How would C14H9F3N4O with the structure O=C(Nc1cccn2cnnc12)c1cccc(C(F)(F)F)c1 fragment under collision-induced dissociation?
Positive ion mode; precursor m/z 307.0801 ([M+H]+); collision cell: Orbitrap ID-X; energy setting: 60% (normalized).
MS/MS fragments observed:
MZ=64.018|INT=0.09 MZ=82.029|INT=0.13 MZ=93.045|INT=0.48 MZ=145.026|INT=0.57(C7H4F3+) MZ=163.036|INT=0.09 MZ=173.021|INT=0.95(C8H4F3O+) MZ=175.030|INT=0.21 MZ=220.075|INT=0.13(C13H8N4+) MZ=249.057|INT=0.18(C14H6FN4+) MZ=262.059|INT=0.94 MZ=269.064|INT=0.20(C14H7F2N4+) MZ=289.070|INT=1.00(C14H8F3N4+)
